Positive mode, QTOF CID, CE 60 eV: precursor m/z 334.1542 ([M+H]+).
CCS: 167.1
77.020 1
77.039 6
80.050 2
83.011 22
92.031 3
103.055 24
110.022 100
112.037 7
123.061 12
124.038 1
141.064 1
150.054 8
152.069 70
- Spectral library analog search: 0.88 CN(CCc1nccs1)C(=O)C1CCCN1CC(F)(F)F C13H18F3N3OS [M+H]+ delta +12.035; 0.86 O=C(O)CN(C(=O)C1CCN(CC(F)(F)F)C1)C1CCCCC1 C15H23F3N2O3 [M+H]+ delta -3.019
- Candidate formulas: C15H19F4N3O (+1.5 ppm), C9H21F2N5O6 (+2.8 ppm), C12H23F4N3OS (-8.6 ppm); 47 CHNOPSFCl formulas within 10 ppm
- Best-fit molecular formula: C15H19F4N3O
- Fragment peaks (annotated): 152.069 C6H9F3N+; 110.022 C3H3F3N+; 83.011 C2H2F3+
- Which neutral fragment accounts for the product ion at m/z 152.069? C9H11FN2O
- Please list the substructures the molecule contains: tertiary amine, urea, benzene ring, pyrrolidine, trifluoromethyl, aryl fluoride
- Deduced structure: O=C(NCCc1ccccc1F)NC1CCN(CC(F)(F)F)C1
- Title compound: 1-[2-(2-fluorophenyl)ethyl]-3-[1-(2,2,2-trifluoroethyl)pyrrolidin-3-yl]urea
